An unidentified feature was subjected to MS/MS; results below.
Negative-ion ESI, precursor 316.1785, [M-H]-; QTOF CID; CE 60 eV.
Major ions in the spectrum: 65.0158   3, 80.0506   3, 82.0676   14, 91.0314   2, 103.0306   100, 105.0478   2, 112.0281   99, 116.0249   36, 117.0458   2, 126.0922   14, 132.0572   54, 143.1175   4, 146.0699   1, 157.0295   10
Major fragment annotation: 132.0572 C7H6N3-, 116.0249 C6H2N3-, 103.0306 C6H3N2-
Annotation, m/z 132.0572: C7H6N3-
Predicted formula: C16H23N5O2
Identify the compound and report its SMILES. CNC(=O)C(CC(C)C)NC(=O)CN(C)c1ccc(C#N)cn1
